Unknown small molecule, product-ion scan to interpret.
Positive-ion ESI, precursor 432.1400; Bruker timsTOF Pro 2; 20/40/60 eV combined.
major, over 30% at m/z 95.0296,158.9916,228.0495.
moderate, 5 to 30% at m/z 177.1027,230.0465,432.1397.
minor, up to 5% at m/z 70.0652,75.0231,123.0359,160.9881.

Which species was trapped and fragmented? [M+H]+. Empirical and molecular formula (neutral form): C21H22FN3O4S. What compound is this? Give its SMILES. O=C(Nc1ccc(N2CCCC2=O)cc1)C1CCCN1S(=O)(=O)c1ccc(F)cc1. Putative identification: 1-(4-fluorobenzenesulfonyl)-N-[4-(2-oxopyrrolidin-1-yl)phenyl]pyrrolidine-2-carboxamide.
